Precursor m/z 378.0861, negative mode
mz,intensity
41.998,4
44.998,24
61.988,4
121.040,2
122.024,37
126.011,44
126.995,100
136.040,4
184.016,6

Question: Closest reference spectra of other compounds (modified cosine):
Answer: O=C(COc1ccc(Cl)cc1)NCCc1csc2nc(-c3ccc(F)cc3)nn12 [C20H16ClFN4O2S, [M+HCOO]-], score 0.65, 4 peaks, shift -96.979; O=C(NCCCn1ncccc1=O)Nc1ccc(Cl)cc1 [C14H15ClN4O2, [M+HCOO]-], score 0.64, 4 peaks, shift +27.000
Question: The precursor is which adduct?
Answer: [M+HCOO]-
Question: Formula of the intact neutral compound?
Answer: C16H16ClN3O3
Question: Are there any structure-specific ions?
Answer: 41.998 = cyanate
Question: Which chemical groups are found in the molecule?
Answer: amide, benzene ring, pyridine, aryl chloride
Question: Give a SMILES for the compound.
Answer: O=C(COc1ccccc1Cl)NCCNC(=O)c1cccnc1
Question: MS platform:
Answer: Orbitrap ID-X
Question: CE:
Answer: NCE 60
